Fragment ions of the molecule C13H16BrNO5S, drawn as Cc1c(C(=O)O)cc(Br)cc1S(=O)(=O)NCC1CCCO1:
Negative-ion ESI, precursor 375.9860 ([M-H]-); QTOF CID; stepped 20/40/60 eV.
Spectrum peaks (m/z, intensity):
x=78.9180 y=100 <Br->; x=164.0388 y=10 <C5H10NO3S->; x=331.9957 y=69 <C12H15BrNO3S->; x=375.9848 y=21 <C13H15BrNO5S->
